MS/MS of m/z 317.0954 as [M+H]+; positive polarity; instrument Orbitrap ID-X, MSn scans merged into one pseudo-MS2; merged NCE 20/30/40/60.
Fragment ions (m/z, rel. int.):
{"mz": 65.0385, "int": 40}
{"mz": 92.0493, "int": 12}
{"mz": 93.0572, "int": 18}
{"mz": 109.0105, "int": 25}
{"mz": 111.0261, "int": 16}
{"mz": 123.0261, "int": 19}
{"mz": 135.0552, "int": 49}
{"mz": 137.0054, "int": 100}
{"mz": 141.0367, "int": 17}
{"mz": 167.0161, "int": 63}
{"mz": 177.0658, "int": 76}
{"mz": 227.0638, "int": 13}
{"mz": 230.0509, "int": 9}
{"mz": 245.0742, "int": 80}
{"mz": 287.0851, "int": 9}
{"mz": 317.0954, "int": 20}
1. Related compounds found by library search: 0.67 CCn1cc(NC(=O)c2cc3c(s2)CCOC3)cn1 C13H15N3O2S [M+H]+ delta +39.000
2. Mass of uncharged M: 316.0882
3. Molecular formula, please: C16H16N2O3S
4. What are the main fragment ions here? 245.0742 C13H13N2OS+, 177.0658 C9H9N2O2+, 167.0161 C8H7O2S+, 137.0054 C7H5OS+, 135.0552 C7H7N2O+
5. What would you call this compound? N-(3-acetamidophenyl)-4H,6H,7H-thieno[3,2-c]pyran-2-carboxamide
6. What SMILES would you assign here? CC(=O)Nc1cccc(NC(=O)c2cc3c(s2)CCOC3)c1
